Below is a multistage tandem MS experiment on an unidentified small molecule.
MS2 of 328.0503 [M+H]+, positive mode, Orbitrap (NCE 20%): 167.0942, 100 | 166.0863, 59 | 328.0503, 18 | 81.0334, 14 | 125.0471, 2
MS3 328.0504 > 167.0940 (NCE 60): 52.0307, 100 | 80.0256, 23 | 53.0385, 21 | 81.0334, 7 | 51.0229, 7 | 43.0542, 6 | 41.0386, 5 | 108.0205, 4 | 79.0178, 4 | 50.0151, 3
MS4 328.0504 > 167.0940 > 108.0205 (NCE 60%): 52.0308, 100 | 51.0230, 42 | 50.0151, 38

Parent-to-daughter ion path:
C15H16Cl2NO3+ -(C6H3Cl2O)-> C9H13NO2+ -(C3H9N)-> C6H4O2+
{"formula": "C15H15Cl2NO3", "smiles": "CC(C)NC(=O)c1ccc(COc2cc(Cl)ccc2Cl)o1"}
